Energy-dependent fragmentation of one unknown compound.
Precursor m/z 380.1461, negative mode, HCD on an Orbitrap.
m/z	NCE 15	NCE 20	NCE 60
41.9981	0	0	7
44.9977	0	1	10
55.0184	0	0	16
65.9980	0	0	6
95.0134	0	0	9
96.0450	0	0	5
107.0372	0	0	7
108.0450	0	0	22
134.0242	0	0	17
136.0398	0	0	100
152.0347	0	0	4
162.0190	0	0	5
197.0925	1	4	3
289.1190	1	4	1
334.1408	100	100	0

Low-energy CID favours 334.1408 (C16H20N3O5-), whereas high-energy CID favours 136.0398 (C7H6NO2-).
- Adduct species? [M+HCOO]-
- Label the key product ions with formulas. 334.1408 C16H20N3O5-, 136.0398 C7H6NO2-, 134.0242 C7H4NO2-, 108.0450 C6H6NO-, 55.0184 C3H3O-
- Assigned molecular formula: C16H21N3O5
- Resolved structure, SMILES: c1c(NC(=O)C(C)N2CCCC(O)(C(N)=O)C2)ccc2c1OCO2
